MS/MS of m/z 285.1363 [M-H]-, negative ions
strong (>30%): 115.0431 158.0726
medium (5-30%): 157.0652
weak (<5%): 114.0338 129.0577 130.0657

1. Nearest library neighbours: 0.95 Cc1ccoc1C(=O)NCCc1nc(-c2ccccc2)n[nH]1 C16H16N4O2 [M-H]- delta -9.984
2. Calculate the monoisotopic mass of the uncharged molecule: 286.1430
3. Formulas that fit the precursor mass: C15H18N4O2 (+2.1 ppm), C14H22O6 (+6.8 ppm), C9H23ClN4O4 (+9.8 ppm); 23 CHNOPSFCl formulas within 10 ppm
4. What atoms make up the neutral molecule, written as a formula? C15H18N4O2
5. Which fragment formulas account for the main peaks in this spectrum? 158.0726 C9H8N3-
6. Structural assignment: O=C(NCCc1nc(-c2ccccc2)n[nH]1)C1CCCO1
7. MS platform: Bruker timsTOF Pro 2
8. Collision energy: 60 eV
9. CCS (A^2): 169.1
